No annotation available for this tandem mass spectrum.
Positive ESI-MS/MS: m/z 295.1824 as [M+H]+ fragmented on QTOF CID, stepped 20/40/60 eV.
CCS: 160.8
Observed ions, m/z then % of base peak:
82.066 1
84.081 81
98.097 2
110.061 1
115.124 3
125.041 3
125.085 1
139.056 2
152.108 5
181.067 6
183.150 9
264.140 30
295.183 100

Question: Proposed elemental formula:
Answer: C16H23FN2O2
Question: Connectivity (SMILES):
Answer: CNC1CCCN(C(=O)CCCOc2ccccc2F)C1
